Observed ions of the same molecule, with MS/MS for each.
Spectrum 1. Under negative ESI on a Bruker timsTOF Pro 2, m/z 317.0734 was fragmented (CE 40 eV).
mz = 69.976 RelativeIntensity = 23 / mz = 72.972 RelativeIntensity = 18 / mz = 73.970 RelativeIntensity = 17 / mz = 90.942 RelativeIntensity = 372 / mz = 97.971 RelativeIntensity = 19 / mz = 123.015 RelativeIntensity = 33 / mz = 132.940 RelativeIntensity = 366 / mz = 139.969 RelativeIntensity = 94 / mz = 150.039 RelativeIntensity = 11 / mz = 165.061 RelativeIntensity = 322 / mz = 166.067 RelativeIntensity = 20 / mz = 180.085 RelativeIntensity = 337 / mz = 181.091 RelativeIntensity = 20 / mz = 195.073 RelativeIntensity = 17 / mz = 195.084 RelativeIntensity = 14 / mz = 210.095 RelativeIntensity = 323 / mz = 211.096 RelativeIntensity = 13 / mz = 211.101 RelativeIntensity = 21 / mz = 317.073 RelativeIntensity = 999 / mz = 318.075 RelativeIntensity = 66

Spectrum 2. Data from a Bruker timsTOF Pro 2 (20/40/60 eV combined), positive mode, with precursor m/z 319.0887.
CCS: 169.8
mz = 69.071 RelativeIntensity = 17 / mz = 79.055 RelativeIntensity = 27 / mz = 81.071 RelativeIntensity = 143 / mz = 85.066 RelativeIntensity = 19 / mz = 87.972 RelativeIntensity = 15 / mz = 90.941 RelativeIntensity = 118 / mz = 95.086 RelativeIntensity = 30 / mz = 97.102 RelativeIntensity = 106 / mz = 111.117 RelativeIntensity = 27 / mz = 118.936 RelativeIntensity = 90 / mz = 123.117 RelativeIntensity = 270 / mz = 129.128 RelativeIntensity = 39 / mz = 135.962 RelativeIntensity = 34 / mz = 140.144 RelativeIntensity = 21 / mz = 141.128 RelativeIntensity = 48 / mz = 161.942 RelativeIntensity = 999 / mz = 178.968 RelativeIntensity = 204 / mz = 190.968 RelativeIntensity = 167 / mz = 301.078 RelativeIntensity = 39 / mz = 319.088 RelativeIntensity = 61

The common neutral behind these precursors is 318.0807 from 317.0734 as [M-H]-, 318.0814 from 319.0887 as [M+H]+.
1. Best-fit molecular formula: C13H19ClN2O3S
2. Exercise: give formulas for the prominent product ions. from the [M-H]- precursor, 139.969 C4N2O2S-; 132.940 C3ClNOS-
3. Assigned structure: CC(C)(C)C1OCCC1CNC(=O)c1snc(O)c1Cl
